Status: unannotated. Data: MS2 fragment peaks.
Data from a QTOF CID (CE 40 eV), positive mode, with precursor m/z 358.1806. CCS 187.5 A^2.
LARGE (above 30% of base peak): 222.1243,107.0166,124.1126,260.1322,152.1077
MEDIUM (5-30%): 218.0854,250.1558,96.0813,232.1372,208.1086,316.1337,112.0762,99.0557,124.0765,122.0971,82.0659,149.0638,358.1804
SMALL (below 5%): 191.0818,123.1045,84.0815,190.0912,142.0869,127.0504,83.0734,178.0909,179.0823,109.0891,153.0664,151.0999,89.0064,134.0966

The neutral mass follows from [M+H]+ as 358.1806 - 1.0073 = 357.1733 Da.
Note: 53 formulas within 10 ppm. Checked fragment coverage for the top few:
C15H25FN5O2P +0.9 ppm, 98%
C16H27N3O4S +3.1 ppm, 100%
C18H25F2NO4 -5.2 ppm, 93%
C17H20FN7O +5.6 ppm, 100%
C10H28N7O3PS +6.0 ppm, 97%
Coverage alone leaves C16H27N3O4S and C17H20FN7O tied. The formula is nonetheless C16H27N3O4S (+3.1 ppm, RDBE 5).
Sub-formulas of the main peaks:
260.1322 C12H22NO3S+, loss of C4H6N2O
222.1243 C11H16N3O2+, loss of C5H12O2S
152.1077 C9H14NO+, loss of C7H14N2O3S
124.1126 C8H14N+, loss of C8H14N2O4S
107.0166 C3H7O2S+, loss of C13H21N3O2
Assign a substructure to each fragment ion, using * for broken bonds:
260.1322 *C(=O)C1CCN(CCCS(=O)(=O)C(C)C)CC1
222.1243 *CN1CCC(C(=O)Nc2cc(C)on2)CC1
152.1077 *CCCN1CCC(C(*)=O)CC1
124.1126 *CCCN1CCC(*)CC1
Structure: Cc1cc(NC(=O)C2CCN(CCCS(=O)(=O)C(C)C)CC2)no1 (C16H27N3O4S).
